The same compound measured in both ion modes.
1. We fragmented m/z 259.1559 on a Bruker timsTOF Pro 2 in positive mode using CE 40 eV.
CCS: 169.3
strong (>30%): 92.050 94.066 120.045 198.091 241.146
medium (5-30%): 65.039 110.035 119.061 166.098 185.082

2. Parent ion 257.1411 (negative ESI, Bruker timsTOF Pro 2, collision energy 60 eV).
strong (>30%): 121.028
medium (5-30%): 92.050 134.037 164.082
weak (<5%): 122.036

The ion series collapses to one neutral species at 258.1486 from 259.1559 as [M+H]+; 258.1484 from 257.1411 as [M-H]-.
Q: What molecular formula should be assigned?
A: C14H18N4O
Q: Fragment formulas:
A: from the [M+H]+ precursor, 241.146 C14H17N4+, 166.098 C8H12N3O+, 120.045 C7H6NO+, 94.066 C6H8N+, 92.050 C6H6N+
Q: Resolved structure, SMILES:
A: CCCCc1cc(NC(=O)c2cncc(C)c2)[nH]n1
